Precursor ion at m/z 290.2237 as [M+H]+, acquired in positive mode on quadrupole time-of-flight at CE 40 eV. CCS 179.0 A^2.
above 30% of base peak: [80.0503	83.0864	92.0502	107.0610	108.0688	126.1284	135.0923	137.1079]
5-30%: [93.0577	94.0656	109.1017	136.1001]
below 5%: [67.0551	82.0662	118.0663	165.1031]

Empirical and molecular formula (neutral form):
C17H27N3O
Compound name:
2-amino-3-cyclohexyl-N-ethyl-N-[(pyridin-4-yl)methyl]propanamide
Output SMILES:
CCN(Cc1ccncc1)C(=O)C(N)CC1CCCCC1
